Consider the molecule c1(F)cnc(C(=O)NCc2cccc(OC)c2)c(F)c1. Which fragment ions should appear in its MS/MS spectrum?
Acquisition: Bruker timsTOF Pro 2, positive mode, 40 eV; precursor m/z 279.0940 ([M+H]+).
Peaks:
**big peaks** 91.055 / 121.065
**mid-size peaks** 77.039
**small peaks** 78.046 / 106.042
CCS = 158.6
